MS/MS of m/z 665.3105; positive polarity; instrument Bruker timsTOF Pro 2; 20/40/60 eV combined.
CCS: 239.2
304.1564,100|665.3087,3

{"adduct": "[2M+H]+", "neutral_mass": "332.1525", "formula": "C21H20N2O2", "groups": "amide, benzene ring", "smiles": "Cc1nc(C)c(C(=O)N(c2ccccc2)C2Cc3ccccc3C2)o1"}
